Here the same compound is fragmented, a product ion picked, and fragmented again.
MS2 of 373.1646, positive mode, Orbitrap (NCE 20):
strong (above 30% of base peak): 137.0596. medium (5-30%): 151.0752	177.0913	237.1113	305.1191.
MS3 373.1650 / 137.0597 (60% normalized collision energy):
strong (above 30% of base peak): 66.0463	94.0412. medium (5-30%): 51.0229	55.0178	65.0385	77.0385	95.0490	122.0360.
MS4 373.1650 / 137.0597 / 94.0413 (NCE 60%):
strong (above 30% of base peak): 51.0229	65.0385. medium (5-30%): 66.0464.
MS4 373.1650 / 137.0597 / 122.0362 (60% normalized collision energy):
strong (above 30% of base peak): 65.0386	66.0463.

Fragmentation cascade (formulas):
C21H25O6+, minus C13H16O4 gives C8H9O2+, minus C2H3O gives C6H6O+
C21H25O6+, minus C13H16O4 gives C8H9O2+, minus CH3 gives C7H6O2+
Which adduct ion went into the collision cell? [M+H]+
Molecular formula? C21H24O6
Into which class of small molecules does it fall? Lignans, neolignans and related compounds > Furanoid lignans > Tetrahydrofuran lignans
To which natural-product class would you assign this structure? Shikimates and Phenylpropanoids / Lignans
Report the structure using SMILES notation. COc1cc(CC2C(=O)OCC2Cc2ccc(OC)c(OC)c2)ccc1O
Library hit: Arctigenin
Top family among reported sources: Asteraceae
